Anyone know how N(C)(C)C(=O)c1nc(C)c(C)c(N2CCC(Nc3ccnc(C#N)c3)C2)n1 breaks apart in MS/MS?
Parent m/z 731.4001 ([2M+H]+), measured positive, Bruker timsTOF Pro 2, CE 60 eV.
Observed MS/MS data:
mass/charge    rel. int.
265.1195       94
366.2025       1000
Ion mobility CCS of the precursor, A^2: 258.4
